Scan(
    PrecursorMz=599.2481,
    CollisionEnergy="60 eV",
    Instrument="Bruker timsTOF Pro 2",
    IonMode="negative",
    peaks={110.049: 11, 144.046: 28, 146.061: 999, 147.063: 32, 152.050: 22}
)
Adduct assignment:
[2M-H]-
Molecular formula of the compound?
C17H17FN2O2
Note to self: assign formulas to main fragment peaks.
146.061 C9H8NO-
Structure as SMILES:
O=C(Cc1cccc(F)c1)NC1CCCc2[nH]c(=O)ccc21
